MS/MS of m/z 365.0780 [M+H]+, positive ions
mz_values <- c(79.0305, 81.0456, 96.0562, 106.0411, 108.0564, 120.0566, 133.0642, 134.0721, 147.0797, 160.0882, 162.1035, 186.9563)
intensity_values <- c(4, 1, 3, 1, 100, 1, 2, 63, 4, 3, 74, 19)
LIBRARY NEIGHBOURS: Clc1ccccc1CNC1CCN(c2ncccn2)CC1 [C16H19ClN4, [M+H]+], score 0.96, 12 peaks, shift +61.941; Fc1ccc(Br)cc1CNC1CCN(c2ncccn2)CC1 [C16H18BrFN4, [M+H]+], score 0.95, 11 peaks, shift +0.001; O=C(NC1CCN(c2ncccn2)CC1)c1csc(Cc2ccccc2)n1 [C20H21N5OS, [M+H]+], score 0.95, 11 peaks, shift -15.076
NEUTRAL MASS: 364.0699
FORMULA: C16H18BrFN4
FRAGMENTS: 186.9563 C7H5BrF+; 162.1035 C9H12N3+; 134.0721 C7H8N3+; 108.0564 C5H6N3+; 79.0305 C4H3N2+
SMILES: C1CC(NCc2ccc(Br)cc2F)CCN1c1ncccn1
INSTRUMENT: Bruker timsTOF Pro 2
COLLISION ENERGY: 40 eV
CCS: 176.7
